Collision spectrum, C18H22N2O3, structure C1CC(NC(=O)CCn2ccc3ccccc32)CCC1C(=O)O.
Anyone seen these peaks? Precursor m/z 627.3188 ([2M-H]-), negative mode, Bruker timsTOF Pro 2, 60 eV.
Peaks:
116.0511 (100), 125.0631 (3), 142.0871 (8), 187.0857 (8), 196.0973 (40), 313.1542 (36)
